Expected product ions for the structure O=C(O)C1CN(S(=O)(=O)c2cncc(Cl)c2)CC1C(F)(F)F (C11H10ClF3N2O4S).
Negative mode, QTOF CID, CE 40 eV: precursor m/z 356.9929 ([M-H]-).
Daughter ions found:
strong (>30%): 111.995 [C5H3ClN-] 175.957 [C5H3ClNO2S-] 190.969 [C5H4ClN2O2S-]
medium (5-30%): 127.006 313.003 [C10H9ClF3N2O2S-]
weak (<5%): 109.027 [C4H4F3-] 202.968 292.996 [C10H8ClF2N2O2S-]
CCS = 172.8
